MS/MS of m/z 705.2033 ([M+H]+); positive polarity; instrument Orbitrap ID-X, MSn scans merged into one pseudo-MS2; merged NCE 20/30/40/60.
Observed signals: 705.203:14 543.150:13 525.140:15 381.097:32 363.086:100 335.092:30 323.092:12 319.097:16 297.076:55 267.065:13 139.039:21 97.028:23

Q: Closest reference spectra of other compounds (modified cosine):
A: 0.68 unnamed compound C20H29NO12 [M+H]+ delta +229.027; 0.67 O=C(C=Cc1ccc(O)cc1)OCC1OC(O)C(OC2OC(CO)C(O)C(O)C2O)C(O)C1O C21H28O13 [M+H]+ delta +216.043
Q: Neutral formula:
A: C33H36O17
Q: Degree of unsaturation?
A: 16
Q: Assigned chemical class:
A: Flavonoids / Flavonoid glycosides
Q: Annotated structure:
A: COc1c(C2OCC(OC(C)=O)C(OC(C)=O)C2OC(C)=O)c(O)cc2oc(-c3ccc(OC4OC(CO)C(O)C(O)C4O)cc3)cc(=O)c12
